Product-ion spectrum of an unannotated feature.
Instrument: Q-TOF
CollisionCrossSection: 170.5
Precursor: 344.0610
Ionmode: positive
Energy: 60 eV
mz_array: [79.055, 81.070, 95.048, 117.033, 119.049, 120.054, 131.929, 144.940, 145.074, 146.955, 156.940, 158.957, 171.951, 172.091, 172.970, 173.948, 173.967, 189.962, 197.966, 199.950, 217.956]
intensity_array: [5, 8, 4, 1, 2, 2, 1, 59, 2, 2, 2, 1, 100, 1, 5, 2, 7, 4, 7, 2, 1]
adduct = [M+H]+
neutral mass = 343.0532
fragments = 197.966 C6H5BrN3+, 173.967 C4H5BrN3+, 171.951 C4H3BrN3+, 81.070 C6H9+, 79.055 C6H7+
formula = C13H18BrN3O3
smiles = CCOC(=O)c1ncc(Br)c(NC2CC(O)C2(C)C)n1
name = ethyl 5-bromo-4-[(3-hydroxy-2,2-dimethylcyclobutyl)amino]pyrimidine-2-carboxylate
